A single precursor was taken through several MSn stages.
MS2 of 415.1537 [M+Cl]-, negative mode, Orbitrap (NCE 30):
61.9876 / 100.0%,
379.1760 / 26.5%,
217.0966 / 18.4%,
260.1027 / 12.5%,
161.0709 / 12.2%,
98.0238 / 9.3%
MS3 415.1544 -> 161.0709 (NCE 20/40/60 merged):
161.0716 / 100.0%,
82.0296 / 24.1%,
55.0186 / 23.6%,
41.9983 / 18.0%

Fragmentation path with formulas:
C21H24ClN4O3- -(C12H15ClN2O2)-> C9H9N2O-
{"formula": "C21H24N4O3", "name": "3-[(1-benzyl-5-oxopyrrolidin-3-yl)formamido]-N-[(pyridin-3-yl)methyl]propanamide", "smiles": "O=C(CCNC(=O)C1CC(=O)N(Cc2ccccc2)C1)NCc1cccnc1"}
